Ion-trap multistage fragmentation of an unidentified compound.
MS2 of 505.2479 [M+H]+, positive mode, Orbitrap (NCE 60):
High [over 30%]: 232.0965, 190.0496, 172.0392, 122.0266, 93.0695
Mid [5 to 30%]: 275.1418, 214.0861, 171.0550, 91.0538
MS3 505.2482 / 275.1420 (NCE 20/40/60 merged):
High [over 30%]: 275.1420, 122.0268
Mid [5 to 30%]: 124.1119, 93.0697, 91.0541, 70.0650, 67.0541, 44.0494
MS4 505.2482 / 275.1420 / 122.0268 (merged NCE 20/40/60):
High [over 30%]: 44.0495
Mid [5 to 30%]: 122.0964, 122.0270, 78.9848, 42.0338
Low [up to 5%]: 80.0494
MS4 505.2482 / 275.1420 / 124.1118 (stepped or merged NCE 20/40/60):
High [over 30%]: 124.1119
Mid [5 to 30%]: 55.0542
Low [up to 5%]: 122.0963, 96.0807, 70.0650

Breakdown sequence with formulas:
C25H37N4O5S+, minus C13H14N2O2 gives C12H23N2O3S+, minus C9H15NO gives C3H8NO2S+
C25H37N4O5S+, minus C13H14N2O2 gives C12H23N2O3S+, minus C4H9NO3S gives C8H14N+
{"formula": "C25H36N4O5S", "class": "Organoheterocyclic compounds / Quinolines and derivatives", "smiles": "CC(C)n1c(=O)c(C(=O)NC2CC3CCC(C2)N3CC(O)CN(C)S(C)(=O)=O)cc2ccccc21", "name": "Velusetrag"}
